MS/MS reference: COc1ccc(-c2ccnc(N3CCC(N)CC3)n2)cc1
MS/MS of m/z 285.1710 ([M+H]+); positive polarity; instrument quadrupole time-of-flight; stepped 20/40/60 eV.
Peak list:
133.065 63
142.053 69
143.060 39
144.067 49
158.060 87
159.057 44
170.048 45
170.072 45
171.079 99
185.071 257
196.087 64
197.094 108
199.075 73
214.098 831
225.089 68
225.126 43
240.113 248
253.120 61
268.145 999
285.171 336
